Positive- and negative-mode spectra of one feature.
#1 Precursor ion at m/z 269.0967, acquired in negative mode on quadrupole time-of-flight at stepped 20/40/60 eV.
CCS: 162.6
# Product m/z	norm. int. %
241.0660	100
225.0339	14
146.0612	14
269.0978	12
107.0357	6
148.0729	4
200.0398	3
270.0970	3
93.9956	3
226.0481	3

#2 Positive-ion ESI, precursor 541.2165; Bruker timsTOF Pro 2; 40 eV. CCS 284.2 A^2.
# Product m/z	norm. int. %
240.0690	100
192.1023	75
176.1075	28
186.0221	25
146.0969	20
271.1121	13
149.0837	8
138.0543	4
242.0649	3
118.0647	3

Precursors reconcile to 270.1040 from 269.0967 as [M-H]-, 270.1046 from 541.2165 as [2M+H]+.
- What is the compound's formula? C12H18N2O3S
- Key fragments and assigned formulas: from the [2M+H]+ precursor, 240.0690 C11H14NO3S+, 186.0221 C7H8NO3S+, 176.1075 C11H14NO+, 146.0969 C10H12N+
- Any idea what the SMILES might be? CNS(=O)(=O)c1ccc(NC2CCC2)cc1OC
- Which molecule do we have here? 4-(cyclobutylamino)-2-methoxy-N-methylbenzene-1-sulfonamide
